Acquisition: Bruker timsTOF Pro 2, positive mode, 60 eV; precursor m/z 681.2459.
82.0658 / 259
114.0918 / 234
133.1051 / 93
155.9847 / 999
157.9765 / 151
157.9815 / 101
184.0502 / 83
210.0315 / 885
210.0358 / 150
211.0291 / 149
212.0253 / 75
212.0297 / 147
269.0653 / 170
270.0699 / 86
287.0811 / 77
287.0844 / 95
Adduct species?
[2M+H]+
Candidate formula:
C16H21ClN2O4
Determine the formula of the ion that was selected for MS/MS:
C32H43Cl2N4O8+
Substructures:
amide, alcohol, methoxy, pyridine, pyrrolidine, aryl chloride
Best-matching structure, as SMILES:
COC1CC(CO)N(C(=O)c2cnc(OCC3CC3)c(Cl)c2)C1
